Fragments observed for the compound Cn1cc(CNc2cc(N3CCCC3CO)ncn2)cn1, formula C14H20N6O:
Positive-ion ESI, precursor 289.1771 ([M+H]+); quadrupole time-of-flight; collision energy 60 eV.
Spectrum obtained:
> 30 %: [95.0608 [C5H7N2+]]
5–30 %: [177.1159, 119.0487]
≤ 5 %: [149.0829 [C7H9N4+], 135.0674 [C6H7N4+], 123.0668 [C5H7N4+], 195.1213, 150.1019 [C8H12N3+], 148.0735, 84.0820 [C5H10N+]]
Collision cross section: 171.9
